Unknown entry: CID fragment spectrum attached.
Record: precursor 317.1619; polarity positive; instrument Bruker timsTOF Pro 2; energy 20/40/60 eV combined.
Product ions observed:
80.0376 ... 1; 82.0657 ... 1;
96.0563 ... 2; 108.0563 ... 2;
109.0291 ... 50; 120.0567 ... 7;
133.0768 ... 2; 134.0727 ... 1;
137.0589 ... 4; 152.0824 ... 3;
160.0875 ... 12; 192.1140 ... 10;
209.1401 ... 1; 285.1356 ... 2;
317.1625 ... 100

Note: [M+H]+ assumed; M = 317.1619 - 1.0073 = 316.1546 Da.
35 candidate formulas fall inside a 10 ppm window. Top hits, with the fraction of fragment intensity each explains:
C13H21FN4O4 -0.2 ppm, 100%
C9H20N10OS +1.3 ppm, 100%
C14H25N2O4P -1.8 ppm, 100%
C16H20N4O3 +3.4 ppm, 100%
C10H21N8O2P +6.7 ppm, 100%
Equal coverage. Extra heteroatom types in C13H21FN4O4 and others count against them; C16H20N4O3 stands (+3.4 ppm, RDBE 9).
Fragment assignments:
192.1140 C10H14N3O+, loss of C6H7NO2
160.0875 C9H10N3+, loss of C7H11NO3
152.0824 C7H10N3O+, loss of C9H11NO2
137.0589 C8H9O2+, loss of C8H12N4O
120.0567 C6H6N3+, loss of C10H15NO3
109.0291 C6H5O2+, loss of C10H16N4O
Each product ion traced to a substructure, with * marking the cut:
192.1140 *CC1CC(OC)CN1c1ccncn1
160.0875 *CC1CC(*)CN1c1ccncn1
152.0824 *C(CN(*)c1ccncn1)OC
109.0291 *C(=O)c1ccoc1C
With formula C16H20N4O3, the structure that explains the spectrum is COC1CC(CNC(=O)c2ccoc2C)N(c2ccncn2)C1.
Remember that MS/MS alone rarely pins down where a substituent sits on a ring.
